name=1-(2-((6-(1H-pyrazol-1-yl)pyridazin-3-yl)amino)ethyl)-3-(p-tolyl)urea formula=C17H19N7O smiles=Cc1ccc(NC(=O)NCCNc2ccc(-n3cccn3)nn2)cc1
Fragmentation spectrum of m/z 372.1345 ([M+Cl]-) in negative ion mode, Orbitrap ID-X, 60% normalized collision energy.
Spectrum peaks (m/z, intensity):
- STRONG [above 30% of base peak]: 41.9980, 203.1039, 67.0295
